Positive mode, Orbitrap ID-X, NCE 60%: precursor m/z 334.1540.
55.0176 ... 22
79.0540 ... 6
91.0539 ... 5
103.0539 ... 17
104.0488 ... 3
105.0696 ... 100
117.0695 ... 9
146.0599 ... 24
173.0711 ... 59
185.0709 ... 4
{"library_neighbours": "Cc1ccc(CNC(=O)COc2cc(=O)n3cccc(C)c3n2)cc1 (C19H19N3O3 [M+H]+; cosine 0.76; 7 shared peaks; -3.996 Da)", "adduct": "[M+H]+", "candidate_formulas": "C12H23N5O4S (-1.1 ppm), C20H19N3O2 (-3.0 ppm), C14H24ClF4NO (-4.6 ppm); 23 CHNOPSFCl formulas within 5 ppm", "formula": "C20H19N3O2", "fragments": "185.0709 C11H9N2O+, 173.0711 C10H9N2O+, 146.0599 C9H8NO+, 105.0696 C8H9+, 103.0539 C8H7+, 91.0539 C7H7+, 79.0540 C6H7+, 55.0176 C3H3O+", "smiles": "CC(NC(=O)Cn1cnc(-c2ccccc2)cc1=O)c1ccccc1"}
